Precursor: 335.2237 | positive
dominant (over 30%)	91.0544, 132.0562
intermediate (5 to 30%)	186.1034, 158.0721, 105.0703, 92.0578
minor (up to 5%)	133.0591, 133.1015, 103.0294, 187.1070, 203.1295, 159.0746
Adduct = [M+H]+
Neutral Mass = 334.2157
Candidate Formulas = C21H26N4 (+2.0 ppm), C17H34O4S (-4.1 ppm), C15H31ClN4O2 (+8.6 ppm); 20 CHNOPSFCl formulas within 10 ppm
Formula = C21H26N4
Diagnostic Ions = 91.0544 = benzyl/tropylium
Groups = secondary amine, nitrile, benzene ring, pyridine, piperidine
Smiles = CC(NC1CCN(c2ccc(C#N)cn2)CC1)C(C)c1ccccc1
Instrument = Bruker timsTOF Pro 2
Collision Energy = 40 eV
Ccs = 184.4
